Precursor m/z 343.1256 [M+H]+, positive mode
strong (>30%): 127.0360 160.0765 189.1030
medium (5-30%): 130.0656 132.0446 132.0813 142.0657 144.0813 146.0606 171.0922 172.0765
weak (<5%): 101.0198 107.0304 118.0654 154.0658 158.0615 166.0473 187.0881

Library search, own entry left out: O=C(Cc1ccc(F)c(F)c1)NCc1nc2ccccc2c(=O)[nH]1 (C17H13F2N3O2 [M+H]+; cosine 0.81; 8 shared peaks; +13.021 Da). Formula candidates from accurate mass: C19H16F2N2O2 (+1.0 ppm), C8H19ClF4N6O2 (-3.2 ppm), C17H18N4O2S (+9.6 ppm); 77 CHNOPSFCl formulas within 10 ppm. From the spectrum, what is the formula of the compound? C19H16F2N2O2. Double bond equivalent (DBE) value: 12. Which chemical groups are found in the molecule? amide, lactam, benzene ring, pyrrolidine, aryl fluoride. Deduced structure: O=C(Cc1cc(F)ccc1F)N1CCC2(C1)C(=O)Nc1ccccc12. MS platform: Bruker timsTOF Pro 2. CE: 40 eV. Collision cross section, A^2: 176.8.
